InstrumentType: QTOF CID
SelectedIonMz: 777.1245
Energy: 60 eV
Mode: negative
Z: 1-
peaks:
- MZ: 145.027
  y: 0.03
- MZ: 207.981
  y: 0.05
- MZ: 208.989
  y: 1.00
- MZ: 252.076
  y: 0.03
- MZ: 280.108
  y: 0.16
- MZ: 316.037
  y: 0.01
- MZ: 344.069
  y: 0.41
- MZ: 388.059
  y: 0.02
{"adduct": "[2M-H]-", "formula": "C15H14F3N3O4S"}
